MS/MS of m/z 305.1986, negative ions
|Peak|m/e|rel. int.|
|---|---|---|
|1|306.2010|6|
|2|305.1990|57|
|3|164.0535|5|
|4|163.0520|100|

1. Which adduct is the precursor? [M-H]-
2. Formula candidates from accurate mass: C16H26N4O2 (+1.0 ppm), C16H34OS2 (+2.5 ppm), C13H27FN4O3 (-2.8 ppm), C14H31N2O3P (-4.4 ppm), C9H23FN10O (+6.0 ppm); 12 CHNOPSFCl formulas within 10 ppm
3. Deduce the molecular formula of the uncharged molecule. C16H26N4O2
4. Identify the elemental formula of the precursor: C16H25N4O2-
5. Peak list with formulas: 163.0520 C8H7N2O2-
6. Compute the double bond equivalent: 6
7. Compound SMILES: Cc1nc(C)[nH]c(=O)c1CC(=O)N1CCN(CC(C)C)CC1
8. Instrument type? Bruker timsTOF Pro 2
9. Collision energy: 20 eV
10. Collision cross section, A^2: 178.5
